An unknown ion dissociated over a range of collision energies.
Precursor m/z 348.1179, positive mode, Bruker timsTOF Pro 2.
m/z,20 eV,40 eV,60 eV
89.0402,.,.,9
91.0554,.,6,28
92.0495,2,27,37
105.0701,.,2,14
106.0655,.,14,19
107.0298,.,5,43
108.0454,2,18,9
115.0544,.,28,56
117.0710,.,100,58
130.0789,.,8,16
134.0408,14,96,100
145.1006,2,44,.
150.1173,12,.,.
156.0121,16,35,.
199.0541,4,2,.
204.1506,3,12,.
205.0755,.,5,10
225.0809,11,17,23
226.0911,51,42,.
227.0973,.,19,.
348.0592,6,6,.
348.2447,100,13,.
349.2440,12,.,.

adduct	[M+H]+
fragments	227.0973 C14H12FN2+; 225.0809 C14H10FN2+; 156.0121 C6H6NO2S+; 134.0408 C8H5FN+; 107.0298 C7H4F+; 106.0655 C7H8N+; 92.0495 C6H6N+
formula	C17H18FN3O2S
smiles	CC(C)NS(=O)(=O)c1ccc(NCc2cc(C#N)ccc2F)cc1
